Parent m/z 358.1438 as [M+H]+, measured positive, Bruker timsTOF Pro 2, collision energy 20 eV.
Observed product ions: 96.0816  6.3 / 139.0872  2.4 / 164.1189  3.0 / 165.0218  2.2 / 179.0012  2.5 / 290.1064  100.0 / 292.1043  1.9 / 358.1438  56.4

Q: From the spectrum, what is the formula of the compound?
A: C18H20ClN5O
Q: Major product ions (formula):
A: 290.1064 C15H17ClN3O+; 96.0816 C6H10N+
Q: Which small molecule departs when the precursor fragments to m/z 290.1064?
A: C3H4N2
Q: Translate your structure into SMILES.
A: Clc1cccc(-c2noc(CCN3CCC(n4ccnc4)CC3)n2)c1
